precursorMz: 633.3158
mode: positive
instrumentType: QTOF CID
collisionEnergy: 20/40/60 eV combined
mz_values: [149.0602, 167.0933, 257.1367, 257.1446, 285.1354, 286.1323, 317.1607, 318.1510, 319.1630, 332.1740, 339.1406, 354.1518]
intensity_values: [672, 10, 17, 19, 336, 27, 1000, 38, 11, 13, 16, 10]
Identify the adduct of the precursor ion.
[2M+H]+
State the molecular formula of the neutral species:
C16H20N4O3
Formula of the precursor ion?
C32H41N8O6+
Name:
5-{1-[4-(methoxymethyl)benzoyl]piperidin-3-yl}-2,3-dihydro-1H-1,2,4-triazol-3-one
Assigned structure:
COCc1ccc(C(=O)N2CCCC(c3nc(=O)[nH][nH]3)C2)cc1
